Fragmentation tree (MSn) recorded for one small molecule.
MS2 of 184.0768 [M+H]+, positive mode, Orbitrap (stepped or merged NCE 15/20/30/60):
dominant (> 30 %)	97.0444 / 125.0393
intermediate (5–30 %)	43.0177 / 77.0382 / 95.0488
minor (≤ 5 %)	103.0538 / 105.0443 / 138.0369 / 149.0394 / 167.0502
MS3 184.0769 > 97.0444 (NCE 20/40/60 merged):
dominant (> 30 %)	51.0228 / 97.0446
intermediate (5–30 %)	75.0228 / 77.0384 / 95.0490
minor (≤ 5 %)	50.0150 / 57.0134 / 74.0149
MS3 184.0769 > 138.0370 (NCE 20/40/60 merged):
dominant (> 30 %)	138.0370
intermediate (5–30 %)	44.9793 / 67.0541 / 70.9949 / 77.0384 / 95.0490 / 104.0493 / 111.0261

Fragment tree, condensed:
C9H11FNO2+ -(C3H5NO2)-> C6H6F+
FORMULA	C9H10FNO2
SMILES	NC(CC(=O)O)c1cccc(F)c1
